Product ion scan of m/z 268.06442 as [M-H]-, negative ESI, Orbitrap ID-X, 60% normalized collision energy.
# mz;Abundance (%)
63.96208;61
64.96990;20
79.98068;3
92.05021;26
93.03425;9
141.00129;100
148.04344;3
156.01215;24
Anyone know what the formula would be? C12H15NO4S. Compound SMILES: O=C(O)C1CCN(S(=O)(=O)c2ccccc2)CC1.
